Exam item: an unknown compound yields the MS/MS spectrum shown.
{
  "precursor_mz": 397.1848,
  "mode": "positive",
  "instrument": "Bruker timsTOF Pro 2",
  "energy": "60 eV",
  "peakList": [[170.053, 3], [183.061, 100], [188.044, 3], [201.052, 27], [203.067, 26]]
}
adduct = [M+H]+
fragments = 203.067 C13H9F2+, 201.052 C13H7F2+
formula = C22H22F2N4O
rdbe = 13
groups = tertiary amine, aniline nitrogen, benzene ring, piperazine, aryl fluoride
name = 1-[bis(4-fluorophenyl)methyl]-4-(5-cyclopropyl-1,3,4-oxadiazol-2-yl)piperazine
smiles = Fc1ccc(C(c2ccc(F)cc2)N2CCN(c3nnc(C4CC4)o3)CC2)cc1
